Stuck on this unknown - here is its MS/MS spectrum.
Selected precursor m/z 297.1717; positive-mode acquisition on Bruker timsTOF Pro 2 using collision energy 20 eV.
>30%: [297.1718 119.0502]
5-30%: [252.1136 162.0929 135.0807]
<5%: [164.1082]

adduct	[M+H]+
formula	C17H20N4O
smiles	CN(C)C(=O)c1cccc(CN2CCc3cncnc3C2)c1
